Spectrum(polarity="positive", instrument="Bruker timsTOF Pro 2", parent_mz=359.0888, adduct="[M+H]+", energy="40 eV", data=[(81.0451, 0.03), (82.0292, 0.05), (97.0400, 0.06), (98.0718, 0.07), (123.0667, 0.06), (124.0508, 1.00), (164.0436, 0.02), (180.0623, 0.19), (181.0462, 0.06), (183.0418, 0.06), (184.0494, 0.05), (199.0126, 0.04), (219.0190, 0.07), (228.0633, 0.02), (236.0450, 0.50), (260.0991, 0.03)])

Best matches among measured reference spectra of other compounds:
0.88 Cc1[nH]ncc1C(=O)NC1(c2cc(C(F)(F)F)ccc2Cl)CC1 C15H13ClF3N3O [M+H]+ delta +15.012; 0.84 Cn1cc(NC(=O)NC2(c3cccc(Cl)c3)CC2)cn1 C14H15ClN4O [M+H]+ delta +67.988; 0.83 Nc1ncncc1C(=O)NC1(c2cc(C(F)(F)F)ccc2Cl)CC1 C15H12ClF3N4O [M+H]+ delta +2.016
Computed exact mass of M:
358.0808
So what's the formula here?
C15H14ClF3N4O
What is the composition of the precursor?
C15H15ClF3N4O+
Major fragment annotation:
236.0450 C10H10ClF3N+, 180.0623 C10H8F2N+, 124.0508 C5H6N3O+
Note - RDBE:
9
Write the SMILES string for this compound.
Cn1ncc(C(=O)NC2(c3cc(C(F)(F)F)ccc3Cl)CC2)c1N
Q: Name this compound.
5-amino-N-{1-[2-chloro-5-(trifluoromethyl)phenyl]cyclopropyl}-1-methyl-1H-pyrazole-4-carboxamide
